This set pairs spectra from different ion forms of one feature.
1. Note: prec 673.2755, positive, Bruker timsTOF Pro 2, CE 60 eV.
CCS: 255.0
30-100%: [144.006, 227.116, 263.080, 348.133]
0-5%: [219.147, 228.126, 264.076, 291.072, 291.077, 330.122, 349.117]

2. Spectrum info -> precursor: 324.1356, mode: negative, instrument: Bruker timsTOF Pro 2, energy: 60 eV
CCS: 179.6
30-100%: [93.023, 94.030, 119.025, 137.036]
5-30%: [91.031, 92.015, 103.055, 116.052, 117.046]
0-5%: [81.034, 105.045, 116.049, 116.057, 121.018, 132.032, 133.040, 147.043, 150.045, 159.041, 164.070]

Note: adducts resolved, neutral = 325.1431 from 673.2755 as [2M+Na]+; 325.1429 from 324.1356 as [M-H]-.
1. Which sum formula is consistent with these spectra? C18H19N3O3
2. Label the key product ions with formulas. from the [M-H]- precursor, 137.036 C6H5N2O2-, 119.025 C6H3N2O-, 116.052 C8H6N-, 94.030 C5H4NO-, 93.023 C5H3NO-
3. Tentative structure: O=C(NC1CC1)C(Cc1ccccc1)NC(=O)c1cccnc1O
